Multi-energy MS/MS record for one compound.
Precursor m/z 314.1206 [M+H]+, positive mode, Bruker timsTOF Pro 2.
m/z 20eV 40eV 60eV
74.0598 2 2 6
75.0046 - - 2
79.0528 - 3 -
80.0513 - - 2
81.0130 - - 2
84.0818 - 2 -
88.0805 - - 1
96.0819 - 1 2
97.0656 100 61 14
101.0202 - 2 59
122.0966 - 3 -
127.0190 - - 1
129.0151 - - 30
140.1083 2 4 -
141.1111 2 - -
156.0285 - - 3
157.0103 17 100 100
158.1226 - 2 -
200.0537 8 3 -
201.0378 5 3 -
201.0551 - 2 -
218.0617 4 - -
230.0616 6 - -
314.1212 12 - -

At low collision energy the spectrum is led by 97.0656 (C6H9O+); at high energy, 157.0103 (C7H3F2O2+) takes over.
FORMULA	C15H17F2NO4
NAME	2,3-difluoro-4-{1-methyl-2,6-dioxa-9-azaspiro[4.5]decane-9-carbonyl}phenol
SMILES	C1(C)OCCC12CN(C(=O)c1ccc(O)c(F)c1F)CCO2
